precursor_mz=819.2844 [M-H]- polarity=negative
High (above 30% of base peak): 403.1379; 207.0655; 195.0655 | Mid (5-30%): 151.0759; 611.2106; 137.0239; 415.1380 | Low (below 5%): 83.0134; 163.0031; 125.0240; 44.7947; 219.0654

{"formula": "C43H48O16", "smiles": "CCCC(=O)c1c(O)c(CC2=C(O)C(C)(C)C(=O)C(C(C)=O)=C2O)c(O)c(Cc2c(O)c(CC3=C(O)C(C)(C)C(=O)C(C(C)=O)=C3O)c(O)c(C(=O)CCC)c2O)c1O", "name": "Dryocrassin ABBA", "instrument": "Orbitrap ID-X", "collision_energy": "stepped or merged NCE 15/20/60"}
